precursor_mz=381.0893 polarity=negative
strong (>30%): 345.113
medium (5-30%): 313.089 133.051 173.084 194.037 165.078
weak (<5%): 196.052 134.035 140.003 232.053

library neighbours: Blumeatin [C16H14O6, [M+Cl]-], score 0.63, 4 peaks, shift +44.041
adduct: [M+Cl]-
neutral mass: 346.1197
formula: C17H19ClN4O2
fragments: 345.113 C17H18ClN4O2-, 173.084 C9H9N4-, 165.078 C7H9N4O-, 134.035 C6H4N3O-, 133.051 C6H5N4-
smiles: C1(c2ncn[nH]2)CC(OC)CN1CC1=Cc2cc(Cl)ccc2OC1
instrument: Bruker timsTOF Pro 2
collision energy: stepped 20/40/60 eV
ccs: 271.1
